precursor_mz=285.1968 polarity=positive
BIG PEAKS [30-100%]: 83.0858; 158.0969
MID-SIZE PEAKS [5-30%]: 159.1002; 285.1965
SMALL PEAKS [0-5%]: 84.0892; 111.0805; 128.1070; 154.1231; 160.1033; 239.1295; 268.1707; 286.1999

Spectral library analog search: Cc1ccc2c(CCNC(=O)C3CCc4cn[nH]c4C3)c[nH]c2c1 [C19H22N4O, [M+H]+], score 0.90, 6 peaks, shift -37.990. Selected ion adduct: [M+H]+. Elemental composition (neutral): C18H24N2O. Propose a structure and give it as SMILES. CCC1(C(=O)NCCc2c[nH]c3cccc(C)c23)CCC1. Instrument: Bruker timsTOF Pro 2. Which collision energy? 20 eV. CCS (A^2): 165.4.
